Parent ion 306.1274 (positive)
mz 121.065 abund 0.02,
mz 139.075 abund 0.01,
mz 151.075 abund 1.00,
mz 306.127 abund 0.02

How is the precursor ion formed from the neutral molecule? [M+H]+. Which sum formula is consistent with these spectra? C15H19N3O2S. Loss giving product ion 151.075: C6H9N3S. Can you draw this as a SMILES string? COc1ccc(CNc2nc(SC)ncc2C)c(OC)c1. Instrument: Orbitrap ID-X. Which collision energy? NCE 30.
